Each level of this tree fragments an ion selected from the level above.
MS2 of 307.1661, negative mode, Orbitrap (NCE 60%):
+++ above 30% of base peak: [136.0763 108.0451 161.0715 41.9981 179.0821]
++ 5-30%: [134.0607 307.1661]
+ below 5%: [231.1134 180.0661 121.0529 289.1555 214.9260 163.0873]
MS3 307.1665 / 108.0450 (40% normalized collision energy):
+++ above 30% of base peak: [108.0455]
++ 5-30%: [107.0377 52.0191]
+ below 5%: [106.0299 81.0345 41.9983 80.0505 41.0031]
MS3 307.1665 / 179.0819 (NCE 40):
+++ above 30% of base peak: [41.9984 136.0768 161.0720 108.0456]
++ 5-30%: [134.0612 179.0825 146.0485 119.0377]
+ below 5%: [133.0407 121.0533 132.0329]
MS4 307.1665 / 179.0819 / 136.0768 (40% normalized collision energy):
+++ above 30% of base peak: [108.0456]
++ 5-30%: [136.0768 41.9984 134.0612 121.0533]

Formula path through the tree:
C16H23N2O4-, minus C10H17NO3 gives C6H6NO-
C16H23N2O4-, minus C7H12O2 gives C9H11N2O2-, minus CHNO gives C8H10NO-
adduct	[M-H]-
formula	C16H24N2O4
smiles	CCc1[nH]c(=O)c(C(=O)NC2(CCO)CCOCC2)cc1C
